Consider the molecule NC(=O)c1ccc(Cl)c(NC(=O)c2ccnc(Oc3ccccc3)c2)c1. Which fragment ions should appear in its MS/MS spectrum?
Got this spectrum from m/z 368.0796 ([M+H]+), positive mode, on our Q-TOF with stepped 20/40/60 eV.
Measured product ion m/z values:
<pre>
368.0805; 100 = C19H15ClN3O3+,
351.0539; 50 = C19H12ClN2O3+,
315.0772; 56 = C19H11N2O3+,
287.0816; 22 = C18H11N2O2+,
286.0744; 20,
259.0870; 19 = C17H11N2O+,
231.0922; 8,
198.0556; 5 = C12H8NO2+,
171.0678; 7,
170.0603; 8 = C11H8NO+,
146.0606; 4,
142.0654; 11 = C10H8N+,
115.0546; 13,
104.0500; 5 = C7H6N+,
91.0185; 5 = C6H3O+,
77.0393; 5 = C6H5+
</pre>
